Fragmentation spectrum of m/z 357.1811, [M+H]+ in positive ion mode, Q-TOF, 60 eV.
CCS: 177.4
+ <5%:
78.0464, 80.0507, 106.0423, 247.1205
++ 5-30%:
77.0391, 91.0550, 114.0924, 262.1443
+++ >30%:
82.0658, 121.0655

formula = C20H24N2O4
groups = amide; methoxy; benzene ring; pyridine; pyrrolidine
smiles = COc1cccc(CC(=O)N2CC(OC)CC2COc2cccnc2)c1
